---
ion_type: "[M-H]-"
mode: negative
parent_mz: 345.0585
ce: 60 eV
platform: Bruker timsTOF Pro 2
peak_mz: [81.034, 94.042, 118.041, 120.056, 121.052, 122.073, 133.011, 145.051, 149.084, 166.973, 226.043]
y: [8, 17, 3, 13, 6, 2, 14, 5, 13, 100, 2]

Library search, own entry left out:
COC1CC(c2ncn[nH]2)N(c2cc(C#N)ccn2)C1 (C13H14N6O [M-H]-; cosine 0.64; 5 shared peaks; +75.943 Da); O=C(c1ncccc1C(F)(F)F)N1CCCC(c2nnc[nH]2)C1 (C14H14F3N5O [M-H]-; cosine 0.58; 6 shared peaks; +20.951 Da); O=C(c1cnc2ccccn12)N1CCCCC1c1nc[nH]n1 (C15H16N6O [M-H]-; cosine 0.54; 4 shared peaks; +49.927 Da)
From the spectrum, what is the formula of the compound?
C16H15ClN4OS
Major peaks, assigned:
166.973 C8H4ClS-; 133.011 C8H5S-; 94.042 C4H4N3-
Name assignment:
1-(3-chloro-1-benzothiophene-2-carbonyl)-3-(4H-1,2,4-triazol-3-yl)piperidine
Which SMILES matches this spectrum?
O=C(c1sc2ccccc2c1Cl)N1CCCC(c2nnc[nH]2)C1
